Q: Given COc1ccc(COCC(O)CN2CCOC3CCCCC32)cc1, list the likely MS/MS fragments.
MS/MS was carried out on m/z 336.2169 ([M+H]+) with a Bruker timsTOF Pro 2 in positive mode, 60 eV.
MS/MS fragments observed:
77.0392	13
78.0467	9
91.0547	12
106.0418	4
121.0654	100
